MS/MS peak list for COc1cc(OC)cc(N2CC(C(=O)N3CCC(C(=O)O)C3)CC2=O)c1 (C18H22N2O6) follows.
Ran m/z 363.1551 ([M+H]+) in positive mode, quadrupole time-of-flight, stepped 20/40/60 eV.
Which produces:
[[166.087:1.00] C9H12NO2+ / [363.156:0.32] C18H23N2O6+ / [198.077:0.31] C9H12NO4+ / [138.069:0.12] C8H10O2+ / [151.064:0.05] C8H9NO2+ / [122.037:0.04] C7H6O2+ / [170.082:0.02] C8H12NO3+ / [123.069:0.02] C7H9NO+]
